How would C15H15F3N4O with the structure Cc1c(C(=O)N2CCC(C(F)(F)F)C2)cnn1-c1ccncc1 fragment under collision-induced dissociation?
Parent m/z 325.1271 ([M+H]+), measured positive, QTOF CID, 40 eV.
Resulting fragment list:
STRONG (over 30%): m/z 186.067; 145.040; 325.127
MEDIUM (5 to 30%): m/z 188.082; 131.061; 158.072; 120.045; 160.084
